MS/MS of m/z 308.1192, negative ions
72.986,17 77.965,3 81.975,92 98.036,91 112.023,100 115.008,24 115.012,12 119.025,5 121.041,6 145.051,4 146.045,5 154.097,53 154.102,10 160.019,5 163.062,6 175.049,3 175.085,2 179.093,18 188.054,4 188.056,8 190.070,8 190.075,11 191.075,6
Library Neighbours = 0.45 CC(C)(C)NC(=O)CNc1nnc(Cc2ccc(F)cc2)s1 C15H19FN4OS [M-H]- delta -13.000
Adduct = [M-H]-
Formula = C13H19N5O2S
Rdbe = 7
Smiles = CCCCN(CC(N)=O)c1nn2c(=O)cc(CC)nc2s1
Instrument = Bruker timsTOF Pro 2
Collision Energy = 60 eV
Ccs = 172.2
